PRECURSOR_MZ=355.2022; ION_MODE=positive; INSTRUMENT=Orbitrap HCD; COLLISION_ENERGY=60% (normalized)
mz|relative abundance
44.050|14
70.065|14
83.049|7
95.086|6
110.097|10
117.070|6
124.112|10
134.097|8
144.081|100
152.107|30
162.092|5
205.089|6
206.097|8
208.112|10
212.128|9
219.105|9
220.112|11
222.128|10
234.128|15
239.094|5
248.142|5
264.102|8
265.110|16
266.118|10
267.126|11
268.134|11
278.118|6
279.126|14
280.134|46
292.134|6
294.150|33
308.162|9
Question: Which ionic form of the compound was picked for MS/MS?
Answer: [M+H]+
Question: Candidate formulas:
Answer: C16H29F3N2OS (-1.0 ppm), C15H32Cl2N4O (-1.1 ppm), C21H26N2O3 (+1.6 ppm), C16H27ClN6O (+4.1 ppm); 22 CHNOPSFCl formulas within 5 ppm
Question: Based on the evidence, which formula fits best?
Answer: C21H26N2O3
Question: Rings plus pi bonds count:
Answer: 10
Question: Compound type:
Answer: Eburnan-type alkaloids
Question: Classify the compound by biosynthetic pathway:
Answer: Alkaloids > Tryptophan alkaloids
Question: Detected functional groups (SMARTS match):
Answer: ester, alcohol, methoxy, tertiary amine, benzene ring, indole, piperidine
Question: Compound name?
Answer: vincamine
Question: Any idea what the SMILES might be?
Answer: CCC12CCCN3CCc4c(n(c5ccccc45)C(O)(C(=O)OC)C1)C32
Question: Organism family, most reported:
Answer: Apocynaceae
